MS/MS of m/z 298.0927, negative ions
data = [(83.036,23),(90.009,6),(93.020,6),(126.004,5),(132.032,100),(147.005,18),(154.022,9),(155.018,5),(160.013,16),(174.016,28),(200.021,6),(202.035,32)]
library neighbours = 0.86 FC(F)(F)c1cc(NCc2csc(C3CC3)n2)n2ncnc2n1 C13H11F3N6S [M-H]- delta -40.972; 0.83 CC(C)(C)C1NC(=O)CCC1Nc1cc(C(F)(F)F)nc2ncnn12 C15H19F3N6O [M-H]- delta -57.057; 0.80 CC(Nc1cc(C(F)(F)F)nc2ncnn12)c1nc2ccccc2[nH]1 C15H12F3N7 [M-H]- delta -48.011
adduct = [M-H]-
candidate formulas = C13H17NO7 (-1.8 ppm), C12H12F3N5O (+1.9 ppm), C9H19ClFN5OS (+5.6 ppm), C7H19ClN7O2P (-8.9 ppm), C12H18ClN5S (+9.5 ppm); 33 CHNOPSFCl formulas within 10 ppm
formula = C12H12F3N5O
precursor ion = C12H11F3N5O-
fragments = 202.035 C6H3F3N5-, 154.022 C6H2F2N3-, 132.032 C5H2N5-
smiles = OCC1C=CC(Nc2cc(C(F)(F)F)nc3ncnn23)C1
instrument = Bruker timsTOF Pro 2
collision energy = 60 eV
ccs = 161.9
